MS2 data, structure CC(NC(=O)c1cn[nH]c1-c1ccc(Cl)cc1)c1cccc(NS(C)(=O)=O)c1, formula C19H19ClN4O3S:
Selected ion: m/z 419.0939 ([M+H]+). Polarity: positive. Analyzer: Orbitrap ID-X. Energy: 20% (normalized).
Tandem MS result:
Intense [over 30%]: 198.058 [C9H12NO2S+] / 222.043 [C10H9ClN3O+] | Moderate [5 to 30%]: 205.016 [C10H6ClN2O+] / 419.093 [C19H20ClN4O3S+] | Faint [up to 5%]: 179.037 [C9H8ClN2+] / 341.128
